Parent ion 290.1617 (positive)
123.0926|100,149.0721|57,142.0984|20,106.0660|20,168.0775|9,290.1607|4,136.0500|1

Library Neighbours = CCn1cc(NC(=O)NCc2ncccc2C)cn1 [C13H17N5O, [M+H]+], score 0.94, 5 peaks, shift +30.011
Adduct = [M+H]+
Formula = C14H19N5O2
Rdbe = 8
Smiles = n1(CCOC)cc(NC(=O)NCc2ncccc2C)cn1
Instrument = Bruker timsTOF Pro 2
Collision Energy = 20 eV
Ccs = 171.8
